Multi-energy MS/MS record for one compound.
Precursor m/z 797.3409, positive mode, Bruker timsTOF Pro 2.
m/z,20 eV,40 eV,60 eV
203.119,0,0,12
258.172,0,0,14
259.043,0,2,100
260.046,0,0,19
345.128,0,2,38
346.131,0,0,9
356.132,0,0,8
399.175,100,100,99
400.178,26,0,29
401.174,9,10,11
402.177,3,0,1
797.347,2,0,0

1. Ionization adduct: [2M+H]+
2. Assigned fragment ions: 259.043 C14H11O3S+, 203.119 C12H15N2O+
3. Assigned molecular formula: C22H26N2O3S
4. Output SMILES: O=C(c1ccc(CS(=O)(=O)c2ccccc2)cc1)N1CCN(CC2CC2)CC1
5. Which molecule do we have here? 1-{4-[(benzenesulfonyl)methyl]benzoyl}-4-(cyclopropylmethyl)piperazine
